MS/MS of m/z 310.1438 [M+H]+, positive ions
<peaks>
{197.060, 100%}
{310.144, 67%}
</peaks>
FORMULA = C19H19NO3
SMILES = c1cccc(Oc2ccc(C(=O)N3C4CCC3COC4)cc2)c1
INSTRUMENT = Orbitrap ID-X
COLLISION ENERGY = 20% (normalized)
